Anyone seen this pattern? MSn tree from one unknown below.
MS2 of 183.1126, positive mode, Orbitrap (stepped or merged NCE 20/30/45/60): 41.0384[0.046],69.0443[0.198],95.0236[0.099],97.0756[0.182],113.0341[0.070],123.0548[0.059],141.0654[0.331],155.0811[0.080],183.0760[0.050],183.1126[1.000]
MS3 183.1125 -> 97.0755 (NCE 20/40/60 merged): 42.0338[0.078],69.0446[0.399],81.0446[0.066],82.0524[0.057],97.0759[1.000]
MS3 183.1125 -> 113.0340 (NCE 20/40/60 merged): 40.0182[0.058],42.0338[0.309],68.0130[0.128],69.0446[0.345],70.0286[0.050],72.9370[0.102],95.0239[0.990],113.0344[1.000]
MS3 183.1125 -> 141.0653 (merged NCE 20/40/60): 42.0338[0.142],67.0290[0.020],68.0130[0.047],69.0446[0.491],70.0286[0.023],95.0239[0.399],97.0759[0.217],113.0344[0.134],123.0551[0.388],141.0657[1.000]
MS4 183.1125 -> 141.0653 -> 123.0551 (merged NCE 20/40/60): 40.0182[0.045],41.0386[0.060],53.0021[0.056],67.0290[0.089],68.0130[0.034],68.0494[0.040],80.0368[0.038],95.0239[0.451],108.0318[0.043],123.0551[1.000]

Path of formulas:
C9H15N2O2+ -(C4H6O2)-> C5H9N2+
C9H15N2O2+ -(C5H10)-> C4H5N2O2+
C9H15N2O2+ -(C3H6)-> C6H9N2O2+ -(H2O)-> C6H7N2O+
Ion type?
[M+H]+
What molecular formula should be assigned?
C9H14N2O2
Resolved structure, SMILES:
CCn1cc(C(=O)O)c(C(C)C)n1
